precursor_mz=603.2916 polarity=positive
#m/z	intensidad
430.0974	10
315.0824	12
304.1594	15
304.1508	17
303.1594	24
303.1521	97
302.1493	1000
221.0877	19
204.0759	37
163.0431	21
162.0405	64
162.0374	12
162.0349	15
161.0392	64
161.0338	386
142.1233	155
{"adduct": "[2M+H]+", "formula": "C16H19N3O3", "smiles": "O=C(c1cc(-c2ccoc2)n[nH]1)N1CCOCC1C1CCC1", "instrument": "Bruker timsTOF Pro 2", "collision_energy": "20/40/60 eV combined", "ccs": "234.6"}
